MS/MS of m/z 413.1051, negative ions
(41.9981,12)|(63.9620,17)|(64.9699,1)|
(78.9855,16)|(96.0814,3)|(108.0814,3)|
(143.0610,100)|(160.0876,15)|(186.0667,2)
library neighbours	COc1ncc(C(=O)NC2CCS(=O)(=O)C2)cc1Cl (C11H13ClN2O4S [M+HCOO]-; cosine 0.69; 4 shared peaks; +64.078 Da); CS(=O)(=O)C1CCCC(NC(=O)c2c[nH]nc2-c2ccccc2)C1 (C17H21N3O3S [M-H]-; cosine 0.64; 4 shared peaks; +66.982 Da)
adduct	[M+Cl]-
candidate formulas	C15H30ClF2O2PS (-1.0 ppm), C18H15FN8O (+1.1 ppm), C17H22N4O4S (-1.3 ppm), C18H23FN4S2 (+2.3 ppm); 64 CHNOPSFCl formulas within 5 ppm
formula	C17H22N4O4S
fragments	160.0876 C9H10N3-; 78.9855 CH3O2S-; 63.9620 O2S-
groups	sulfone, urea, benzene ring, morpholine, imidazole
smiles	CC(NC(=O)N1CCOC2(CCS(=O)(=O)C2)C1)c1nc2ccccc2[nH]1
instrument	Orbitrap ID-X
collision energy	NCE 60
